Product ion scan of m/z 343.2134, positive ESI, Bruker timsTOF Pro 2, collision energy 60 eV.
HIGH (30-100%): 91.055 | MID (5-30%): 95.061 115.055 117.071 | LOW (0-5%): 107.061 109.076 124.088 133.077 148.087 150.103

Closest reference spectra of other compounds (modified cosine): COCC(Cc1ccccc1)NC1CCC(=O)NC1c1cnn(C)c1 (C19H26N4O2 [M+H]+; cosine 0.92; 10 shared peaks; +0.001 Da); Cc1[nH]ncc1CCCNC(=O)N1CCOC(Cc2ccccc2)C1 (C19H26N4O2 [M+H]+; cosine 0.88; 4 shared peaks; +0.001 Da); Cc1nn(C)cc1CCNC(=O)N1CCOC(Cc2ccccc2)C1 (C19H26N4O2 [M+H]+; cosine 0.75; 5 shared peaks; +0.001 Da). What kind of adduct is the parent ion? [M+H]+. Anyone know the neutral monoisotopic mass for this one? 342.2056. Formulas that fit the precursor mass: C19H26N4O2 (+1.6 ppm), C11H30N6O4S (+3.5 ppm), C11H31ClN8S (-5.8 ppm), C14H24F2N8 (-9.0 ppm); 33 CHNOPSFCl formulas within 10 ppm. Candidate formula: C19H26N4O2. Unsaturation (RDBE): 9. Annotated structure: COCC(Cc1ccccc1)NC1CCC(=O)NC1c1ccnn1C. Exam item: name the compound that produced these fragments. (5R,6R)-5-[(1-methoxy-3-phenylpropan-2-yl)amino]-6-(1-methyl-1H-pyrazol-5-yl)piperidin-2-one.
